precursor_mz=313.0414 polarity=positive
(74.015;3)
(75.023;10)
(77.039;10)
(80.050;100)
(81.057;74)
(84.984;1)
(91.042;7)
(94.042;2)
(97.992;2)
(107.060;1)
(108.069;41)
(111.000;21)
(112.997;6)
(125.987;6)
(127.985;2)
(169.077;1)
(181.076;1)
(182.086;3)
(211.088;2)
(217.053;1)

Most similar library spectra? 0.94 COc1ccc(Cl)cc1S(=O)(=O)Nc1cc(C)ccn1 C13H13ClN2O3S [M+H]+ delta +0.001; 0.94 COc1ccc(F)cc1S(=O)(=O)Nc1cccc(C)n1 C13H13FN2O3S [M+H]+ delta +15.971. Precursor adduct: [M+H]+. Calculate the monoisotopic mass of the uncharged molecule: 312.0335. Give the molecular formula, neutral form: C13H13ClN2O3S. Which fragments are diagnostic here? 77.039 = phenyl. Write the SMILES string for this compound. COc1ccc(Cl)cc1S(=O)(=O)Nc1cccc(C)n1. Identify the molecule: 5-chloro-2-methoxy-N-(6-methylpyridin-2-yl)benzene-1-sulfonamide. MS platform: Bruker timsTOF Pro 2. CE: 60 eV. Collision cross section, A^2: 165.4.
